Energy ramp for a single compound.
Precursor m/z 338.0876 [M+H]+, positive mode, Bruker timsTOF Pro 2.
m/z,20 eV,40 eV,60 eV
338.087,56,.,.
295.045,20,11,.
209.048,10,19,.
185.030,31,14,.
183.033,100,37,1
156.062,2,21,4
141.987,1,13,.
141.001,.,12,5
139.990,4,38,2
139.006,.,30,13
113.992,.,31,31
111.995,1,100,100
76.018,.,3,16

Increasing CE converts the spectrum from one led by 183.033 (C8H8ClN2O+) to one led by 111.995 (C5H3ClN+).
Major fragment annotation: 295.045 C14H10ClF2N2O+, 209.048 C10H10ClN2O+, 183.033 C8H8ClN2O+, 156.062 C8H8F2N+, 139.990 C6H3ClNO+, 111.995 C5H3ClN+, 76.018 C5H2N+
What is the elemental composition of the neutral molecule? C16H14ClF2N3O
Top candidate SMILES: C1CN(c2cccc(F)c2F)CCN1C(=O)c1cc(Cl)ccn1
